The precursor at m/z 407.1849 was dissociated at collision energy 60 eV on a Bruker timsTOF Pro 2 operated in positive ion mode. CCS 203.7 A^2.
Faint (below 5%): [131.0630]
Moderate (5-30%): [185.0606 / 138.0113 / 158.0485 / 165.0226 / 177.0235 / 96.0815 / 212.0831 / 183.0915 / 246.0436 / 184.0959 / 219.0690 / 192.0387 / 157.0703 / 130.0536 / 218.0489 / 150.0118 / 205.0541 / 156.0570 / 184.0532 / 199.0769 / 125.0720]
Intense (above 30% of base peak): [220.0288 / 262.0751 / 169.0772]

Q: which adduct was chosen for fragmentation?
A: [M+H]+
Q: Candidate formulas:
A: C21H22F4N4 (-1.1 ppm), C20H27ClN4O3 (+1.1 ppm), C15H30ClF3N4OS (-1.2 ppm), C21H27F5S (+5.6 ppm), C24H27N2O2P (-8.3 ppm); 135 CHNOPSFCl formulas within 10 ppm
Q: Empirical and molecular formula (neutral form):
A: C20H27ClN4O3
Q: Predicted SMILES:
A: COCC1(O)CCN(C(=O)Nc2cnn(-c3ccccc3Cl)c2C(C)C)CC1
